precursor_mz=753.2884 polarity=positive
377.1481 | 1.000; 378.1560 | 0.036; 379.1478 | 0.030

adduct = [2M+H]+
formula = C20H19F3N2O2
precursor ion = C40H39F6N4O4+
instrument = Bruker timsTOF Pro 2
collision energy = 20 eV
ccs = 282.1
